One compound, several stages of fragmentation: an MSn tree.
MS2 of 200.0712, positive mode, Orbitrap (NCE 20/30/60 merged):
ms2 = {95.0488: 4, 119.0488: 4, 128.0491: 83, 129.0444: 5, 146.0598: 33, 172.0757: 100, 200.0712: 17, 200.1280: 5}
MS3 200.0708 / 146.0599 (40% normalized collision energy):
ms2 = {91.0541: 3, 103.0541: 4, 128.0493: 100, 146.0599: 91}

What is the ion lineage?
C12H10NO2+, minus C3H2O gives C9H8NO+
Adduct: [M+H-H2O]+
Formula: C12H11NO3
Smiles: CC(C(=O)O)n1ccc2ccccc2c1=O
